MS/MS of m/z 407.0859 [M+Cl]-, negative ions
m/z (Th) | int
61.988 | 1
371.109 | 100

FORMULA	C17H17FN6OS
SMILES	CC(C)Cc1cc(-c2nn3c(COc4ccc(F)cc4)nnc3s2)n[nH]1
INSTRUMENT	Orbitrap ID-X
COLLISION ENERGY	NCE 15%
